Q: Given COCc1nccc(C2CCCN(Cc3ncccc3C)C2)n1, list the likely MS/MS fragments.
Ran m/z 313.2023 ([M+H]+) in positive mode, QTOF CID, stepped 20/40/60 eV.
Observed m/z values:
77.039 7 C6H5+
79.055 8 C6H7+
106.066 49 C7H8N+
133.077 12 C8H9N2+
149.108 19 C9H13N2+
151.087 8 C8H11N2O+
159.092 16 C10H11N2+
161.108 21 C10H13N2+
165.103 29 C9H13N2O+
191.118 45 C11H15N2O+
193.134 24 C11H17N2O+
313.203 100 C18H25N4O+
CCS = 170.5
